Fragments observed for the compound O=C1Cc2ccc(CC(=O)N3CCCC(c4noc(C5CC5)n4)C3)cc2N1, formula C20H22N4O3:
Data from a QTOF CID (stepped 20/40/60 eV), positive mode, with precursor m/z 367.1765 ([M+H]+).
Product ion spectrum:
# INTENSE (over 30%)
126.1031 [C6H12N3+]	146.0606 [C9H8NO+]	194.1295 [C10H16N3O+]	367.1774 [C20H23N4O3+]
# MODERATE (5 to 30%)
109.0765 [C6H9N2+]
# FAINT (up to 5%)
91.0546 [C7H7+]	118.0652 [C8H8N+]	127.0869
